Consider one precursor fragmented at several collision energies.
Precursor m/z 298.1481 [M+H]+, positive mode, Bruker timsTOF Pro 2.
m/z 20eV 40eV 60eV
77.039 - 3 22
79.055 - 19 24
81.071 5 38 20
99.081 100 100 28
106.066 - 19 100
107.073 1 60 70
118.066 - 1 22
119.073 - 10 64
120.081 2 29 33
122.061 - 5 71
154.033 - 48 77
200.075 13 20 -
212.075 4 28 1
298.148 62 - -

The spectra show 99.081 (C6H11O+) as the strongest signal at low energy, with 106.066 (C7H8N+) taking its place at high energy.
Which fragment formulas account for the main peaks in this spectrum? 212.075 C10H14NO2S+; 200.075 C9H14NO2S+; 154.033 C7H8NOS+; 120.081 C8H10N+; 119.073 C8H9N+; 118.066 C8H8N+; 107.073 C7H9N+; 106.066 C7H8N+
Empirical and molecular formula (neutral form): C15H23NO3S
Putative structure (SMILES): S(=O)(=O)(CC)c1ccc(N(C)CC2CCOCC2)cc1
